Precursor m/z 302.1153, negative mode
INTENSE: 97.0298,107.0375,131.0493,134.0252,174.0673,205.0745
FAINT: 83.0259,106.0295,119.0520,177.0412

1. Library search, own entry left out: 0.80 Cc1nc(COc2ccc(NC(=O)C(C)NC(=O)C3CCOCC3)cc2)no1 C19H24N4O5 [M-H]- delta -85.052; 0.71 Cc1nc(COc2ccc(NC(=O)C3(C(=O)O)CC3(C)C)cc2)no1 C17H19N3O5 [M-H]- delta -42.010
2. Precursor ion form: [M-H]-
3. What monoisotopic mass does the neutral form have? 303.1219
4. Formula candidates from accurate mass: C8H14F5N7 (-1.7 ppm), C15H17N3O4 (+2.2 ppm), C13H22FN3S2 (-4.4 ppm), C10H23FNO6P (-7.0 ppm); 36 CHNOPSFCl formulas within 10 ppm
5. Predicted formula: C15H17N3O4
6. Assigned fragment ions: 205.0745 C11H11NO3-, 174.0673 C9H8N3O-, 134.0252 C7H4NO2-, 107.0375 C6H5NO-, 106.0295 C6H4NO-, 97.0298 C5H5O2-
7. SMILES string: Cc1nc(COc2ccc(NC(=O)C3(O)CCC3)cc2)no1
8. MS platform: Bruker timsTOF Pro 2
9. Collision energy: 20 eV
10. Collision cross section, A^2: 190.8
